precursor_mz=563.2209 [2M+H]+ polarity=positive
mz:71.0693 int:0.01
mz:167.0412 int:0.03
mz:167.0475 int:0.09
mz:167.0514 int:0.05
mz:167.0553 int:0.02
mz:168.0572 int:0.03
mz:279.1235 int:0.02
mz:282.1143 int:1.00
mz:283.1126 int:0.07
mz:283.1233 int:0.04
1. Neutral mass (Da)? 281.1063
2. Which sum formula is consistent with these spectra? C14H16FNO4
3. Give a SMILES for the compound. COCc1cc(C(=O)N(CC(=O)O)C2CC2)ccc1F
4. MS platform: Bruker timsTOF Pro 2
5. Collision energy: 20 eV
6. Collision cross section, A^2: 219.0
